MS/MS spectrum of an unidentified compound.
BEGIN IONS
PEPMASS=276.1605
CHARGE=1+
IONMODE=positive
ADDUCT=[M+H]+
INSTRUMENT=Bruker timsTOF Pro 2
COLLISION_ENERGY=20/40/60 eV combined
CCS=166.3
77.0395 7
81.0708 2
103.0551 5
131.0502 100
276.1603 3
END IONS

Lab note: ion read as [M+H]+, so M = 276.1605 - 1.0073 = 275.1532 Da.
10 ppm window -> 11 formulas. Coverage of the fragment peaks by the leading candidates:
C9H21N7OS +1.4 ppm, 8%
C16H21NO3 +3.9 ppm, 100%
C14H23F2NS +4.7 ppm, 8%
C14H18FN5 -5.1 ppm, 100%
C10H22N5O2P +7.7 ppm, 8%
Fragment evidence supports C16H21NO3 and C14H18FN5 equally; accepted formula C16H21NO3 at +3.9 ppm with RDBE 7.
Peak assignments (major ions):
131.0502 C9H7O+, loss of C7H15NO2
103.0551 C8H7+, loss of C8H15NO3
77.0395 C6H5+, loss of C10H17NO3; phenyl
Interpreted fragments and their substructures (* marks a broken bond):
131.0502 *Cc1cc2ccccc2o1
Structure: OCCC1(NCc2cc3ccccc3o2)CCOCC1 (C16H21NO3).
